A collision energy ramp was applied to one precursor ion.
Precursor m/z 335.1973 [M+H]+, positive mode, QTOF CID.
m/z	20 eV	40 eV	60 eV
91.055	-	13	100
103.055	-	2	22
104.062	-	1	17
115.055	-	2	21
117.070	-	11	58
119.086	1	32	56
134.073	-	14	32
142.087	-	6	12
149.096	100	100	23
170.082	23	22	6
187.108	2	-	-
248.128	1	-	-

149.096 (C10H13O+) dominates at low energy and 91.055 (C7H7+) at high energy.
Product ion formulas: 170.082 C8H12NO3+; 149.096 C10H13O+; 142.087 C7H12NO2+; 134.073 C9H10O+; 119.086 C9H11+; 117.070 C9H9+; 115.055 C9H7+; 104.062 C8H8+. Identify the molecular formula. C18H26N2O4. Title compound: N-[(1R)-1-(2-methoxy-5-methylphenyl)ethyl]-4-(morpholin-4-yl)-4-oxobutanamide. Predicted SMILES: COc1ccc(C)cc1C(C)NC(=O)CCC(=O)N1CCOCC1.
